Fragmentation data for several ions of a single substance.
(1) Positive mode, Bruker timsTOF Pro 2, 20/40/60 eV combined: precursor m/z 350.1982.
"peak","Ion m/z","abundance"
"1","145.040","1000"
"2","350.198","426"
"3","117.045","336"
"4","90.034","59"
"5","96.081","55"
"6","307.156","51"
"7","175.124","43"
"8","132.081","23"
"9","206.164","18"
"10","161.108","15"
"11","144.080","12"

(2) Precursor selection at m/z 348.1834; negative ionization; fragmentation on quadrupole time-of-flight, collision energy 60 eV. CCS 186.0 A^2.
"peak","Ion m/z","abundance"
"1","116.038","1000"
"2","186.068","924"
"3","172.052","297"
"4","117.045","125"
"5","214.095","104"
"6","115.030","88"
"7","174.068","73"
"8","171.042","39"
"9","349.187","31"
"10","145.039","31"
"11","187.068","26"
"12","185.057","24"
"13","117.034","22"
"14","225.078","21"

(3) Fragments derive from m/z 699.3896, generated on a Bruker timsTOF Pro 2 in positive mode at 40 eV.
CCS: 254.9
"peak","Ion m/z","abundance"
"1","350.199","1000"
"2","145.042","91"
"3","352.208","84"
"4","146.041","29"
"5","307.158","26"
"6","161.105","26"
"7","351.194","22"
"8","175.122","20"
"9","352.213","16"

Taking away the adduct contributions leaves 349.1909 from 350.1982 as [M+H]+, 349.1907 from 348.1834 as [M-H]-, 349.1912 from 699.3896 as [2M+H]+.
Formula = C20H23N5O
Fragments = from the [2M+H]+ precursor, 350.199 C20H24N5O+
Smiles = CN(CC1CCN(C)C1c1cccnc1)C(=O)c1ccc2[nH]cnc2c1
